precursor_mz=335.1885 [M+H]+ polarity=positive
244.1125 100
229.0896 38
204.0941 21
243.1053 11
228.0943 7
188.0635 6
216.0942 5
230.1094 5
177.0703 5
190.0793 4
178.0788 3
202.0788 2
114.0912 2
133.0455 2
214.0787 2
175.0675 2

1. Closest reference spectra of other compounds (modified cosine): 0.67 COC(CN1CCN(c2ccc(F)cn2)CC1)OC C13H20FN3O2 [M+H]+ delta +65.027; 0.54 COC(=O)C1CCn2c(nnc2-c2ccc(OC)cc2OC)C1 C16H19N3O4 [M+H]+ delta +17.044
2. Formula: C17H23FN4O2
3. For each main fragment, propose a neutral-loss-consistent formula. 243.1053 C13H12FN4+; 230.1094 C13H13FN3+; 229.0896 C12H10FN4+; 228.0943 C13H11FN3+; 216.0942 C12H11FN3+; 204.0941 C11H11FN3+; 190.0793 C10H9FN3+; 188.0635 C10H7FN3+
4. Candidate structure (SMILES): COC(CN1CCN(c2cc(-c3ccccc3F)n[nH]2)CC1)OC
5. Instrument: Bruker timsTOF Pro 2
6. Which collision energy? 40 eV
7. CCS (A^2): 182.6
